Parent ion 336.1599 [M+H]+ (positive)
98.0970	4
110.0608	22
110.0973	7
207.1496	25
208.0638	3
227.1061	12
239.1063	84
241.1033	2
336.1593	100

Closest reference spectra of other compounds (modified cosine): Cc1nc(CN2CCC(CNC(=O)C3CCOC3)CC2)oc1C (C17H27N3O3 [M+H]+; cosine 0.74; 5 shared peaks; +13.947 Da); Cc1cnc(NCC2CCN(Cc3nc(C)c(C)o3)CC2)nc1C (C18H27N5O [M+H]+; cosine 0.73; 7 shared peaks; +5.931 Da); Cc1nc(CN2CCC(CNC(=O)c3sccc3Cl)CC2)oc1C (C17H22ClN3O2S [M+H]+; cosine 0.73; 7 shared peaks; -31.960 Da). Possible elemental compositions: C11H19F2N7O3 (+2.6 ppm), C16H22ClN5O (+4.0 ppm), C11H19F6N5 (-5.5 ppm); 43 CHNOPSFCl formulas within 10 ppm. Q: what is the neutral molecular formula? C16H22ClN5O. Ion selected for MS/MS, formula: C16H23ClN5O+. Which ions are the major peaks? 239.1063 C11H16ClN4+; 227.1061 C10H16ClN4+; 208.0638 C10H11ClN3+; 207.1496 C12H19N2O+; 110.0973 C7H12N+; 110.0608 C6H8NO+; 98.0970 C6H12N+. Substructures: tertiary amine; piperidine; pyrimidine; aryl chloride. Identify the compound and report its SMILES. Cc1nc(CN2CCC(CNc3ncc(Cl)cn3)CC2)oc1C. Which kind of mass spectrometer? Bruker timsTOF Pro 2. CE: 20 eV.
